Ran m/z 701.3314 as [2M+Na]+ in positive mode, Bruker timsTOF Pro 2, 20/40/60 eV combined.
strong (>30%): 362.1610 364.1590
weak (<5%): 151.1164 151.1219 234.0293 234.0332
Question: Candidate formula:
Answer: C17H26ClN3O2
Question: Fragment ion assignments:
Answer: 151.1219 C9H15N2+
Question: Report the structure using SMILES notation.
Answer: CC(CNC(=O)N1CCC(CN(C)C)C1)Oc1ccc(Cl)cc1
